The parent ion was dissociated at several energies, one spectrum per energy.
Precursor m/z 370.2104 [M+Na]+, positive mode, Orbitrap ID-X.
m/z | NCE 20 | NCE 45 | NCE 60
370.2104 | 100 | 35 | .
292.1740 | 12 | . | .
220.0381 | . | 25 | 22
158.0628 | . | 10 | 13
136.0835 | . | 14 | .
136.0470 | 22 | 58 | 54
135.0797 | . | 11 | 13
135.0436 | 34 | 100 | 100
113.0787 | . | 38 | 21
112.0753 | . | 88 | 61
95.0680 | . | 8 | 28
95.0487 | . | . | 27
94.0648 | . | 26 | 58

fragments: 135.0436 C8H7O2+; 112.0753 C6H10NO+; 95.0487 C6H7O+; 94.0648 C6H8N+
formula: C19H29N3O3
smiles: CCN(CC)C(=O)CN1CCCN(C(=O)c2ccccc2OC)CC1
